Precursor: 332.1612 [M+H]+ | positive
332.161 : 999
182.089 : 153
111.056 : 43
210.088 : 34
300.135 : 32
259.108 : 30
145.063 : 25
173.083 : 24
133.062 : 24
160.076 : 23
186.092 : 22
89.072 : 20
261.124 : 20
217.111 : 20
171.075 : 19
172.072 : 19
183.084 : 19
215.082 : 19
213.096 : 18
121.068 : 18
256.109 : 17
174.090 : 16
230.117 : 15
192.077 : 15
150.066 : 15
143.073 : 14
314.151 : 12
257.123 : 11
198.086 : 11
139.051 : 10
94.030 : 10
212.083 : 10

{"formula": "C17H21N3O4", "neutral_losses": "CH4O (methanol) to 300.135", "smiles": "COCc1nc(O)cc(N2CCOC(c3cccc(OC)c3)C2)n1", "name": "2-(methoxymethyl)-6-[2-(3-methoxyphenyl)morpholin-4-yl]pyrimidin-4-ol", "instrument": "Bruker timsTOF Pro 2", "collision_energy": "20/40/60 eV combined", "ccs": "184.7"}
